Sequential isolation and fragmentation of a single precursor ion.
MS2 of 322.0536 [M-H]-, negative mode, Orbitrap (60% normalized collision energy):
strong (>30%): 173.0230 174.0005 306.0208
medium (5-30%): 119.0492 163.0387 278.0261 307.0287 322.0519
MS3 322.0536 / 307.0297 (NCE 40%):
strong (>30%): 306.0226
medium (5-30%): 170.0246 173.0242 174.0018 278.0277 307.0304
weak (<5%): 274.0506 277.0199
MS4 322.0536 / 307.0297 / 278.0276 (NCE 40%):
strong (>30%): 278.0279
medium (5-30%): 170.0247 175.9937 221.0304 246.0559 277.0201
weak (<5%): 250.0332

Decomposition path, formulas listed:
C18H12NO3S-, minus CH3 gives C17H9NO3S-, minus CHO gives C16H8NO2S-
FORMULA: C18H13NO3S
CLASS: 1-benzopyrans
SMILES: CCc1cc2c(=O)c(-c3nc4ccccc4s3)coc2cc1O
